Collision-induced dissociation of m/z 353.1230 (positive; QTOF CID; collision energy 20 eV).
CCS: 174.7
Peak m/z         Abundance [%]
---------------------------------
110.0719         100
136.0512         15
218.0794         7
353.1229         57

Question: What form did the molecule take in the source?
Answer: [M+H]+
Question: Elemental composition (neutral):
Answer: C16H15F3N4O2
Question: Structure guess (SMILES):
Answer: Cc1nnccc1NC(=O)NC1(c2cccc(OC(F)(F)F)c2)CC1
Question: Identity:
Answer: 1-(3-methylpyridazin-4-yl)-3-{1-[3-(trifluoromethoxy)phenyl]cyclopropyl}urea
